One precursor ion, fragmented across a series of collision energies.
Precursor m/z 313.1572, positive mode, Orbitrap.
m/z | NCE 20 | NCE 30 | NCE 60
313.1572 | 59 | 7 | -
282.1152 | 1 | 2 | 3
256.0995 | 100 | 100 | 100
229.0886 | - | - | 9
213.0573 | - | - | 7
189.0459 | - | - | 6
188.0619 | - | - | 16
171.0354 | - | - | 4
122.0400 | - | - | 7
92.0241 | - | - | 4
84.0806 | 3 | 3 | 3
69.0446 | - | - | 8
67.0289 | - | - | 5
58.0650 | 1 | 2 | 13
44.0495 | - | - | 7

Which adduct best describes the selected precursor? [M+H]+
Assign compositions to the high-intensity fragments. 256.0995 C13H11FN5+, 188.0619 C10H7FN3+, 58.0650 C3H8N+
Anyone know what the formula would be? C16H17FN6
Tentative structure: CN1CCN(c2nc(N)c(C#N)c(-c3ccc(F)cc3)n2)CC1
